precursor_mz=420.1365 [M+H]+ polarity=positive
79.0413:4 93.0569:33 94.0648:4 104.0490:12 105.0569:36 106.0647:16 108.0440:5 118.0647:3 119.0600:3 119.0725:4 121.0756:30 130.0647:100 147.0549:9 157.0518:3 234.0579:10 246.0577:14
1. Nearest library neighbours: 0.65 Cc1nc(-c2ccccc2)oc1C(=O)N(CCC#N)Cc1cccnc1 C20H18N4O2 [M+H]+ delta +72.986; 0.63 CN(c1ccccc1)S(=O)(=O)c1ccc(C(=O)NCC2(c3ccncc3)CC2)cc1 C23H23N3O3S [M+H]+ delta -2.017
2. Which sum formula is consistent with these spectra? C23H21N3O3S
3. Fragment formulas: 130.0647 C9H8N+, 121.0756 C7H9N2+, 106.0647 C7H8N+, 105.0569 C7H7N+, 93.0569 C6H7N+
4. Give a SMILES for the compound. O=C(Cc1c[nH]c2ccccc12)NCC(c1cccnc1)S(=O)(=O)c1ccccc1
5. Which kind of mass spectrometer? Orbitrap ID-X
6. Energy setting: 60% (normalized)
